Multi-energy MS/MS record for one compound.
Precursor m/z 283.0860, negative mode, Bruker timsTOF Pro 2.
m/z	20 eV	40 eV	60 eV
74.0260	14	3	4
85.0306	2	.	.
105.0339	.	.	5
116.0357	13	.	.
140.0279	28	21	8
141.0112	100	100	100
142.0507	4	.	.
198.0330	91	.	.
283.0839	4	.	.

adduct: [M-H]-
fragments: 198.0330 C9H9ClNO2-; 141.0112 C7H6ClO-; 140.0279 C7H7ClN-; 74.0260 C2H4NO2-
formula: C13H17ClN2O3
name: 3-[2-(4-chloro-2-methylphenoxy)acetamido]butanamide
smiles: C(N)(=O)CC(C)NC(=O)COc1ccc(Cl)cc1C
